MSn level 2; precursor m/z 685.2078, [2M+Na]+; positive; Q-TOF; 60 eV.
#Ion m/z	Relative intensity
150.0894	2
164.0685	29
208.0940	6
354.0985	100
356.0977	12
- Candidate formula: C14H21NO6S
- Top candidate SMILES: COCC1(C(=O)OC)CCCCN1S(=O)(=O)c1ccc(C)o1
